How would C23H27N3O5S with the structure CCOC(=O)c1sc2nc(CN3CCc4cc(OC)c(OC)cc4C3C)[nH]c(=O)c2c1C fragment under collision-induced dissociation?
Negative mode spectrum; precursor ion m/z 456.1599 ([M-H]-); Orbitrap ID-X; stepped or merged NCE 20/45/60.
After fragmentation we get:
# High (above 30% of base peak)
178.0197, 179.0276, 251.0492, 456.1606
# Mid (5-30%)
175.0629, 190.0867, 210.0220, 223.0176, 250.0411, 426.1141
# Low (below 5%)
162.9964, 282.0315
